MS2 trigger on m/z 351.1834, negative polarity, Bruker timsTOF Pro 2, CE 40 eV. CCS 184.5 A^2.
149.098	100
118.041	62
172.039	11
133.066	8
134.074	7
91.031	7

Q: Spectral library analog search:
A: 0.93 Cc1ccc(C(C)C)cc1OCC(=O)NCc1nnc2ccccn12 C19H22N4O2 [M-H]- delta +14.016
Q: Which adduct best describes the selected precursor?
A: [M-H]-
Q: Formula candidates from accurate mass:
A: C20H24N4O2 (+2.1 ppm), C12H28N6O4S (+4.0 ppm), C14H26F2N4O4 (-4.4 ppm), C17H28N4O2S (-7.4 ppm), C20H29FO2S (+9.8 ppm); 40 CHNOPSFCl formulas within 10 ppm
Q: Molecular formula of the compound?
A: C20H24N4O2
Q: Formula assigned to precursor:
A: C20H23N4O2-
Q: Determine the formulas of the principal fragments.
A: 149.098 C10H13O-; 134.074 C7H8N3-; 133.066 C9H9O-; 118.041 C6H4N3-
Q: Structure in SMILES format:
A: CC(Oc1cccc(C(C)(C)C)c1)C(=O)NCc1nnc2ccccn12
